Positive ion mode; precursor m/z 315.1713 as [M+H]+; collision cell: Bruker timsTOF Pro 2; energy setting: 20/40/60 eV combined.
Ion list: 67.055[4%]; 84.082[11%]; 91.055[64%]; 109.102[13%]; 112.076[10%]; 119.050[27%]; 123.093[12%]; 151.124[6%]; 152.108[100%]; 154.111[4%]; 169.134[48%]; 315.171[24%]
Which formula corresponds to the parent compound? C18H22N2O3
Assign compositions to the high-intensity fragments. 169.134 C9H17N2O+; 119.050 C8H7O+; 91.055 C7H7+
Molecular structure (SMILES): CC(C)(C)C1OCCC1c1noc(C2Cc3ccccc3O2)n1
Identify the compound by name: rac-3-[(2R,3S)-2-tert-butyloxolan-3-yl]-5-(2,3-dihydro-1-benzofuran-2-yl)-1,2,4-oxadiazole
